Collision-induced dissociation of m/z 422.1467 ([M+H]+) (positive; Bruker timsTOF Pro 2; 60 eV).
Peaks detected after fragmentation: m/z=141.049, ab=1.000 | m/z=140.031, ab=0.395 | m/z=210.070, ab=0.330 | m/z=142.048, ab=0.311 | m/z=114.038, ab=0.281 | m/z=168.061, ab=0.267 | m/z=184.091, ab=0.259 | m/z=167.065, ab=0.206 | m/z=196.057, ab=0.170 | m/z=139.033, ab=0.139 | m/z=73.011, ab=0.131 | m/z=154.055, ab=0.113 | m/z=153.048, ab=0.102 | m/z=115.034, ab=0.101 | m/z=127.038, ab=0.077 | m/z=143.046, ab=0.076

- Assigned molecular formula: C19H21F2N5O2S
- Write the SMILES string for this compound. Cc1csc(N2CCN(C(=O)NC3CCN(c4c(F)cccc4F)C3=O)CC2)n1
